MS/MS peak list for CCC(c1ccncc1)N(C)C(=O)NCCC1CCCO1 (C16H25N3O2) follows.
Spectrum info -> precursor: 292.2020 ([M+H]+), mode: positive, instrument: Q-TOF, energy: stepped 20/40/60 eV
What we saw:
80.0496(27)  92.0496(47)  106.0654(9)  107.0609(20)  108.0810(14)  116.1071(5)  118.0652(5)  120.0809(100)  149.1077(32)  151.1233(27)  292.2027(62)
Collision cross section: 176.7
